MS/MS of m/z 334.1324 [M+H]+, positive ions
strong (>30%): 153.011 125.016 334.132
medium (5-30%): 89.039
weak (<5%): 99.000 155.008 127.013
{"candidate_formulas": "C17H20ClN3O2 (+2.2 ppm), C14H24Cl2F3N (+4.0 ppm), C12H21Cl2N7 (+4.7 ppm), C10H25ClN3O5P (+9.3 ppm), C10H19N7O4S (+9.6 ppm); 59 CHNOPSFCl formulas within 10 ppm", "formula": "C17H20ClN3O2", "precursor_ion": "C17H21ClN3O2+", "groups": "amide; benzene ring; piperidine; aryl chloride", "smiles": "Cc1nc(CC2CCCN(C(=O)c3cccc(Cl)c3C)C2)no1", "instrument": "Bruker timsTOF Pro 2", "collision_energy": "stepped 20/40/60 eV", "ccs": "176.4"}
